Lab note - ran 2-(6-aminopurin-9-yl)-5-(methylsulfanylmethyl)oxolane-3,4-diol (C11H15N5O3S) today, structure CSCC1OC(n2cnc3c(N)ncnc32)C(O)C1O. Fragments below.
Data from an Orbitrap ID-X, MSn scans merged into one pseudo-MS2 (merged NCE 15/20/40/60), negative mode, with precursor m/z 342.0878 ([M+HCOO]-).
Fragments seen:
44.998	19
65.014	4
92.025	8
107.036	28
134.047	100
296.081	5
